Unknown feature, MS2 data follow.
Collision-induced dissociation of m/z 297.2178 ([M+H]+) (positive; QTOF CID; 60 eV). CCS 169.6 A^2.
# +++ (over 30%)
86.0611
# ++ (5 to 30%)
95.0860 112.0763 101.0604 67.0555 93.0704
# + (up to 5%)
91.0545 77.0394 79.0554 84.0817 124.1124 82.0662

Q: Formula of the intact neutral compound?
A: C16H28N2O3
Q: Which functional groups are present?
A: ester, amide, methoxy, tertiary amine, piperazine
Q: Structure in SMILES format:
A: COC(=O)CCCN1CCN(C(C)=O)C2(CCCCC2)C1
Q: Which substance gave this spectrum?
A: methyl 4-{1-acetyl-1,4-diazaspiro[5.5]undecan-4-yl}butanoate
